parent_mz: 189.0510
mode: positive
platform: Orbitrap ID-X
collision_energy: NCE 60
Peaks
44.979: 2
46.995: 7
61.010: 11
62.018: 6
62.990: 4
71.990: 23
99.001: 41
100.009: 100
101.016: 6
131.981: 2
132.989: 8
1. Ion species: [M+H]+
2. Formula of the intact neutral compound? C7H12N2S2
3. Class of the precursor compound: Imidazoles
4. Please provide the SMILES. CCC(C)SSc1ncc[nH]1
